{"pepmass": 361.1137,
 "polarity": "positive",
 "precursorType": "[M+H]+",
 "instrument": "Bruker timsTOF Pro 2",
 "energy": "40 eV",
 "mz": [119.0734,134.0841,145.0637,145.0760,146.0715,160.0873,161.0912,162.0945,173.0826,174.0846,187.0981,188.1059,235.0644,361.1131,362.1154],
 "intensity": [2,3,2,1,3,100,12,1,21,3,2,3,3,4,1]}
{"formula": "C17H17FN4O2S", "smiles": "CC(NS(=O)(=O)Cc1ccc(F)cc1)c1ccc(-n2cncn2)cc1", "name": "1-(4-fluorophenyl)-N-{1-[4-(1H-1,2,4-triazol-1-yl)phenyl]ethyl}methanesulfonamide"}
